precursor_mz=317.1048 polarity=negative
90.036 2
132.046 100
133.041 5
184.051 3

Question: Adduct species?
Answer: [M-H]-
Question: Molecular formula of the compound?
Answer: C18H14N4O2
Question: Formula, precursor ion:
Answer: C18H13N4O2-
Question: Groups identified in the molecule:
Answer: amide, benzene ring, pyridine, furan, imidazole
Question: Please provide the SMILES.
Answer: Cc1ccc2oc(C(=O)Nc3cccc(-n4ccnc4)c3)cc2n1
Question: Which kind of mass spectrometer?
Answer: Bruker timsTOF Pro 2
Question: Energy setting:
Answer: 40 eV
Question: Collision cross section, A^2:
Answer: 183.0
